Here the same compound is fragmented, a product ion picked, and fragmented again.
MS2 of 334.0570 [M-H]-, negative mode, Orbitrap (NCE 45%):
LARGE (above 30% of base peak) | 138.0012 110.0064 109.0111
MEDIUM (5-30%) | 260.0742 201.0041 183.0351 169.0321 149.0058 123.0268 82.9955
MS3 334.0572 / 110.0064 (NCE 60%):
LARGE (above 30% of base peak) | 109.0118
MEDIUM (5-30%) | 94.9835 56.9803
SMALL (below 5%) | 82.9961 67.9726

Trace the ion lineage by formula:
C16H16NO3S2-, minus C11H12O3S gives C5H4NS-
formula	C16H17NO3S2
smiles	CCOC(=O)c1sc(NC(=O)CSc2ccccc2)cc1C
